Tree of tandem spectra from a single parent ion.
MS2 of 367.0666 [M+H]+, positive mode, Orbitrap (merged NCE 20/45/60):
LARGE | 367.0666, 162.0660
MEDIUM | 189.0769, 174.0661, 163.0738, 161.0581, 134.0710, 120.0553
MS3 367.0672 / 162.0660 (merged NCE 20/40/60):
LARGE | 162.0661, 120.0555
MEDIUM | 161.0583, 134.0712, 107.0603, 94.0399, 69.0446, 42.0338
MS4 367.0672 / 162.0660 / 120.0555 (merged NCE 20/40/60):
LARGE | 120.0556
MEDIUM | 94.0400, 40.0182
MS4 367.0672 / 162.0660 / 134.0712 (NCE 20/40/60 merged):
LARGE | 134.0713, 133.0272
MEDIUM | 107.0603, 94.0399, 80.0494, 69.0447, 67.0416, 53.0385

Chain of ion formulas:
C15H13F2N4O3S+, minus C7H5F2NO2S gives C8H8N3O+, minus C2H2O gives C6H6N3+
C15H13F2N4O3S+, minus C7H5F2NO2S gives C8H8N3O+, minus CO gives C7H8N3+
Question: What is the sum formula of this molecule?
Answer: C15H12F2N4O3S
Question: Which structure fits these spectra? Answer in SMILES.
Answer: O=c1c2c(nc3cc[nH]n13)CCN(S(=O)(=O)c1cc(F)cc(F)c1)C2
Question: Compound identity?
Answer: 7-[(3,5-difluorophenyl)sulfonyl]-5,6,7,8-tetrahydropyrazolo[1,5-a]pyrido[4,3-d]pyrimidin-9(1H)-one
